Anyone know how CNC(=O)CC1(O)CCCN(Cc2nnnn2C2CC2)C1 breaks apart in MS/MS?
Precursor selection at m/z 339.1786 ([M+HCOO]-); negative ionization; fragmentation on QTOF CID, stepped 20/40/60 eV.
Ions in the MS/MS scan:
293.173	100	C13H21N6O2-
220.120	50	C10H14N5O-
123.067	33	C5H7N4-
83.036	4	C2H3N4-
72.045	4	C3H6NO-
96.046	3	C5H6NO-
CCS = 175.0
